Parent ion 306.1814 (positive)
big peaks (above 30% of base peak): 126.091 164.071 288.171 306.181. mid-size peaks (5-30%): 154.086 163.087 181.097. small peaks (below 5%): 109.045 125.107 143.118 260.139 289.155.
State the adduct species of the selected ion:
[M+H]+
Neutral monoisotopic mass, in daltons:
305.1739
Candidate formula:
C16H23N3O3
Assign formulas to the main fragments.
288.171 C16H22N3O2+; 181.097 C9H13N2O2+; 164.071 C9H10NO2+; 163.087 C9H11N2O+; 154.086 C8H12NO2+; 143.118 C7H15N2O+; 126.091 C7H12NO+; 125.107 C7H13N2+
Neutral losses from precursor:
H2O (water) to 288.171
Output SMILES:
CCOc1cccc(CC(=O)NC2CCC(=O)NC2(C)C)n1
MS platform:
Orbitrap ID-X
Collision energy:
20% (normalized)
